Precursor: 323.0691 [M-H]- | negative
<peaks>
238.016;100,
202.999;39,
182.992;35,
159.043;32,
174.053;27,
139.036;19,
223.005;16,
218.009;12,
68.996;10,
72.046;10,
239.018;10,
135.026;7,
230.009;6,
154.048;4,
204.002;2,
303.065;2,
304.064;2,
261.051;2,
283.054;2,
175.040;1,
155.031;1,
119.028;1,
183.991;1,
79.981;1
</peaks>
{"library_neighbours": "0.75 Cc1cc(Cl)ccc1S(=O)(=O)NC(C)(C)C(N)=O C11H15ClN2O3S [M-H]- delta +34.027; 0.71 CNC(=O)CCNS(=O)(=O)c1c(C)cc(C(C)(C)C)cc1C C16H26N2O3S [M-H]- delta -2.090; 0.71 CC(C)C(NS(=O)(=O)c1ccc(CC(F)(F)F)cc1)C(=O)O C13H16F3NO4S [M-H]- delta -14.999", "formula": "C12H15F3N2O3S", "groups": "amide, sulfonamide, benzene ring, trifluoromethyl", "smiles": "CNC(=O)CCNS(=O)(=O)c1ccc(CC(F)(F)F)cc1", "name": "N-methyl-3-[4-(2,2,2-trifluoroethyl)benzenesulfonamido]propanamide", "instrument": "Bruker timsTOF Pro 2", "collision_energy": "40 eV", "ccs": "172.2"}
